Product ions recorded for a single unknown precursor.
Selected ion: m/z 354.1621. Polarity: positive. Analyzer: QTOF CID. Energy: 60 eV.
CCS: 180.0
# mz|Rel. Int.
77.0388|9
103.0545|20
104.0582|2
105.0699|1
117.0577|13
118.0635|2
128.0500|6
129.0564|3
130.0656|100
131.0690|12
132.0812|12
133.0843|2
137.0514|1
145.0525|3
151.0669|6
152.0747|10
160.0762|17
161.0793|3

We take [M+H]+, so the intact neutral weighs 354.1621 - 1.0073 = 353.1548 Da.
Formula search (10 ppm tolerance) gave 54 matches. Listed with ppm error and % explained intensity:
C17H21F2N3O3 -0.8 ppm, 100%
C11H22F2N7O2P +2.1 ppm, 100%
C20H20FN3O2 +2.5 ppm, 99%
C17H24FN3O2S -7.1 ppm, 100%
Tie-break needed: C20H20FN3O2 = C17H21F2N3O3 on fragment coverage. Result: C20H20FN3O2 (+2.5 ppm, RDBE 12).
Proposed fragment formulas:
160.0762 C10H10NO+, loss of C10H11FN2O
152.0747 C8H9FN2+, loss of C12H12NO2
132.0812 C9H10N+, loss of C11H11FN2O2
130.0656 C9H8N+, loss of C11H13FN2O2; indolylmethyl (quinolinium)
117.0577 C8H7N+, loss of C12H14FN2O2
103.0545 C8H7+, loss of C12H14FN3O2
77.0388 C6H5+, loss of C14H16FN3O2; phenyl
Which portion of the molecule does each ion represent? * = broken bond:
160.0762 *Cc1c[nH]c2cccc(OC)c12
152.0747 *N1CCN(*)c2cc(F)ccc21
130.0656 *Cc1c[nH]c2cccc(*)c12
117.0577 *c1cccc2[nH]cc(*)c12
Best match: COc1cccc2[nH]cc(CC(=O)N3CCN(C)c4ccc(F)cc43)c12 [C20H20FN3O2]
